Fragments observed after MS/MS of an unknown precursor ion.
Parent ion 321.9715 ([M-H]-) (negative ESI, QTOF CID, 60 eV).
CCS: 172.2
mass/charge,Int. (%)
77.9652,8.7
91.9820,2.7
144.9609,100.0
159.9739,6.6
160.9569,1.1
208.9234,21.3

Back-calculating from [M-H]-, 321.9715 + 1.0073 yields a neutral mass of 322.9788 Da.
Even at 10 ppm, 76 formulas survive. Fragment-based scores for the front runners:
C11H11Cl2NO4S +0.6 ppm, 100%
C8H10N3O5PS2 -3.6 ppm, 100%
C9H10ClN3O4S2 -4.2 ppm, 100%
Spectrum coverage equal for C11H11Cl2NO4S and C8H10N3O5PS2. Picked C11H11Cl2NO4S, +0.6 ppm, RDBE 6.
Working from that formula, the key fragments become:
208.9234 C6H3Cl2O2S-, loss of C5H7NO2
144.9609 C4HO4S-, loss of C7H9Cl2N
77.9652 NO2S-, loss of C11H10Cl2O2
Rough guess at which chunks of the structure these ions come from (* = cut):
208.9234 *S(=O)(=O)c1cc(Cl)cc(Cl)c1
The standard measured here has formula C11H11Cl2NO4S and structure O=C(O)C1CCN(S(=O)(=O)c2cc(Cl)cc(Cl)c2)C1.
Note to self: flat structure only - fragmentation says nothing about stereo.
